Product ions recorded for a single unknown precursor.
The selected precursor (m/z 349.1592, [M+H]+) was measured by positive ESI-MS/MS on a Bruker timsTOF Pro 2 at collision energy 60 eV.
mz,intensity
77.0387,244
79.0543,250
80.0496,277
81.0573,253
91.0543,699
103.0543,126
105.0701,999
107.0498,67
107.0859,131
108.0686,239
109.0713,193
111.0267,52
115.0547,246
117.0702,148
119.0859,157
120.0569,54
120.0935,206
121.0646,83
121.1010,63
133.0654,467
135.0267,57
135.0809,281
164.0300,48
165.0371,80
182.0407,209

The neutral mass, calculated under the [M+H]+ assumption, is 349.1592 - 1.0073 = 348.1519 Da.
10 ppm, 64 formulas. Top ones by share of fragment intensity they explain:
C11H24N8OS2 +1.4 ppm, 92%
C16H18F2N6O +2.6 ppm, 93%
C18H24N2O3S +3.3 ppm, 97%
C10H20N8O6 +3.9 ppm, 91%
C13H25ClN6OS +5.8 ppm, 92%
Best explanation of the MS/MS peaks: C18H24N2O3S (+3.3 ppm, RDBE 8).
Peak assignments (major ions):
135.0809 C9H11O+, loss of C9H14N2O2S
133.0654 C9H9O+, loss of C9H16N2O2S
105.0701 C8H9+, loss of C10H16N2O3S
91.0543 C7H7+, loss of C11H18N2O3S; benzyl/tropylium
80.0496 C5H6N+, loss of C13H19NO3S
Assigned: 2-ethoxy-4-methyl-N-(6-methylpyridin-2-yl)-5-(propan-2-yl)benzene-1-sulfonamide / C18H24N2O3S / CCOc1cc(C)c(C(C)C)cc1S(=O)(=O)Nc1cccc(C)n1
